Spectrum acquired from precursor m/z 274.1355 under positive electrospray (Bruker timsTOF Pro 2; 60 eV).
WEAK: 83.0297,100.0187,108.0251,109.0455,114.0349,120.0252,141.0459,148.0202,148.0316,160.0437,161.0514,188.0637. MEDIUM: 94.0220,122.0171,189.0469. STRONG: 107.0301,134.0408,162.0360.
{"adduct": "[M+H]+", "formula": "C15H16FN3O", "smiles": "O=C(NC1CCCC1)c1cc(F)ccc1-n1ccnc1"}
